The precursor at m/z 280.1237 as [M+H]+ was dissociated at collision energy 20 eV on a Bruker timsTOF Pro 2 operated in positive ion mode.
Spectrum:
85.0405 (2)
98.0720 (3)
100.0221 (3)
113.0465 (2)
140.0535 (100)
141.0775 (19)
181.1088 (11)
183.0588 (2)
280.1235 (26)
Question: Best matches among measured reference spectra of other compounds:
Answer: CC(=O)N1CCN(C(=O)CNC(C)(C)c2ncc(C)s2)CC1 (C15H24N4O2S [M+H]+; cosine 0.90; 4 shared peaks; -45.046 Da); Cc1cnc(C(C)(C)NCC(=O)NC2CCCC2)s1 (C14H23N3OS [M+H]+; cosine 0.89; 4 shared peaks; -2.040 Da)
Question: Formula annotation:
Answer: C12H17N5OS
Question: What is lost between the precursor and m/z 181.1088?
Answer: C4H5NS
Question: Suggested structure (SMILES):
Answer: CCn1nncc1C(=O)NC(C)(C)c1ncc(C)s1
Question: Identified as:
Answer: 1-ethyl-N-[2-(5-methyl-1,3-thiazol-2-yl)propan-2-yl]-1H-1,2,3-triazole-5-carboxamide
